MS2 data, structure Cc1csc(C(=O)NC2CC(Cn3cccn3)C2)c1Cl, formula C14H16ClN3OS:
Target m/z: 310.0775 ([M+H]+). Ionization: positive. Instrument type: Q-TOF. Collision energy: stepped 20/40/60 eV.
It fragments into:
<peaks>
(78.9402) 3,
(86.9996) 5,
(130.9721) 6 (C5H4ClS+),
(135.0920) 6 (C8H11N2+),
(158.9672) 100 (C6H4ClOS+),
(175.9936) 8 (C6H7ClNOS+),
(242.0407) 27 (C11H13ClNOS+),
(310.0779) 24 (C14H17ClN3OS+)
</peaks>
CCS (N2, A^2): 168.2
